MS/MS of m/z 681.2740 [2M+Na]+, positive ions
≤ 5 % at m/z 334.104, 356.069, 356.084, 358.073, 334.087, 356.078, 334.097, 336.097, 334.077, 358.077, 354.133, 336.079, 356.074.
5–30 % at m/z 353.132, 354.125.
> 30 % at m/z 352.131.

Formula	C14H23N3O4S
Instrument	Bruker timsTOF Pro 2
Collision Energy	20 eV
Ccs	247.3
